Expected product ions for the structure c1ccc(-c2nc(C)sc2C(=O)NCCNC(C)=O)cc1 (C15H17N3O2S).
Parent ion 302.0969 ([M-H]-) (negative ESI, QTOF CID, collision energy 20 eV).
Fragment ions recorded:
# LOW (up to 5%)
302.0950 [C15H16N3O2S-]
# HIGH (over 30%)
127.0517 [C5H7N2O2-] / 133.0131 / 174.0389 [C10H8NS-]
